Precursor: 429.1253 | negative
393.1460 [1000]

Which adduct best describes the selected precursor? [M+Cl]-
Formula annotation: C20H19FN6O2
Assign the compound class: Haloquinolines
List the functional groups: amide; secondary amine; benzene ring; pyridine; piperidine; pyrrolidine; pyrimidine
Name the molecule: Nanatinostat
Molecular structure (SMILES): O=C(NO)c1cnc(N2CC3C(C2)C3NCc2ccc3cc(F)ccc3n2)nc1
Instrument: Orbitrap ID-X
Which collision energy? NCE 20%
